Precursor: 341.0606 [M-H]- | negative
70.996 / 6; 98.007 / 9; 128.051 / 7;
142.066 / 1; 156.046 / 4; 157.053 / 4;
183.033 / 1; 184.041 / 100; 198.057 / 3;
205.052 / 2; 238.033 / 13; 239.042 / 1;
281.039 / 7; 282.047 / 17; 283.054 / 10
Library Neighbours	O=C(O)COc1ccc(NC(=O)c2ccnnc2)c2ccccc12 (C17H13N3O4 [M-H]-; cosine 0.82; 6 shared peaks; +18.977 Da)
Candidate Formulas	C17H14N2O4S (+1.3 ppm), C9H14Cl2F2N8 (-2.3 ppm), C14H12F2N2O6 (+4.5 ppm); 109 CHNOPSFCl formulas within 10 ppm
Formula	C17H14N2O4S
Fragments	283.054 C15H11N2O2S-, 282.047 C15H10N2O2S-, 281.039 C15H9N2O2S-, 238.033 C14H8NOS-, 184.041 C11H6NO2-, 156.046 C10H6NO-, 128.051 C9H6N-, 98.007 C4H4NS-
Smiles	c1(C)ncsc1C(=O)Nc1ccc(OCC(=O)O)c2ccccc12
Instrument	Bruker timsTOF Pro 2
Collision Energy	40 eV
Ccs	180.7
